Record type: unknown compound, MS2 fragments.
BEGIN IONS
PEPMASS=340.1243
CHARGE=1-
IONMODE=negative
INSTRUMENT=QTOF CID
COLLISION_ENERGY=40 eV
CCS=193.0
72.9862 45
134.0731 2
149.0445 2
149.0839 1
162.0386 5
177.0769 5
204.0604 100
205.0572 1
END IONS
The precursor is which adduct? [M-H]-
Top-ranked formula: C17H19N5OS
Proposed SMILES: Cc1ccc(Cc2nnc(NC(=O)NC3CCCC3C#N)s2)cc1
